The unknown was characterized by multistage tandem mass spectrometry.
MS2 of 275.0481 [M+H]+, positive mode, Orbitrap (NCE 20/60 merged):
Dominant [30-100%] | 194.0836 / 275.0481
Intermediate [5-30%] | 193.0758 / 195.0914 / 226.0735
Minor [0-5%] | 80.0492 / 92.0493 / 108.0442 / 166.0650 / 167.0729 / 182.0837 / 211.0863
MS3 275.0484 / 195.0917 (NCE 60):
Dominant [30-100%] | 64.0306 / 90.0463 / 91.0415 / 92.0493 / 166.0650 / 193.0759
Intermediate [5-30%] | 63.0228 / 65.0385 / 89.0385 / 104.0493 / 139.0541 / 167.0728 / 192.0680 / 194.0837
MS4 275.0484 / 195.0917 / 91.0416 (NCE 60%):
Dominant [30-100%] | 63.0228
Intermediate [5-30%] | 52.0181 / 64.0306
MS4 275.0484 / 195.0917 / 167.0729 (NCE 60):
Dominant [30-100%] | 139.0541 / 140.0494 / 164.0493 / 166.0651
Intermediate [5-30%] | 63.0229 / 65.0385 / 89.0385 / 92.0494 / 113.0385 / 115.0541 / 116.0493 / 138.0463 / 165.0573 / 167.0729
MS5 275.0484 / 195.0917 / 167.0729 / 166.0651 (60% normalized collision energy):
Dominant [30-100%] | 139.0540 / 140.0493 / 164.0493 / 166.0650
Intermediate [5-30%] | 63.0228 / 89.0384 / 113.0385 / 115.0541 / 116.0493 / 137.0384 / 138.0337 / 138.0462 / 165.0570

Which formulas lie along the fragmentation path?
C13H11N2O3S+, minus O3S gives C13H11N2+, minus CH2N gives C12H9N+, minus H gives C12H8N+
Based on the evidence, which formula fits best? C13H10N2O3S
What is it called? Ensulizole
Any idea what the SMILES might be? O=S(=O)(O)c1ccc2nc(-c3ccccc3)[nH]c2c1
